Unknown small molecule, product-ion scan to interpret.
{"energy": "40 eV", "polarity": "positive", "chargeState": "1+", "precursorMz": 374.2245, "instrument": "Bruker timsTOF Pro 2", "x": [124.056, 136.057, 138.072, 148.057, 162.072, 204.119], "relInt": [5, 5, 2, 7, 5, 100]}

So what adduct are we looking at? [M+H]+. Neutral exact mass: 373.2166. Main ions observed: 204.119 C13H15FN+, 162.072 C10H9FN+, 148.057 C9H7FN+, 136.057 C8H7FN+, 124.056 C7H7FN+. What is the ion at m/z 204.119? C13H15FN+. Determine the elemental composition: C21H28FN3O2. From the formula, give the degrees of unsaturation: 9. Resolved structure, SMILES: CC(=O)NC1CCCN(C(=O)CN2CC3(CCCC3)c3c(F)cccc32)C1. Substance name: N-[1-(2-{4'-fluoro-1',2'-dihydrospiro[cyclopentane-1,3'-indol]-1'-yl}acetyl)piperidin-3-yl]acetamide.
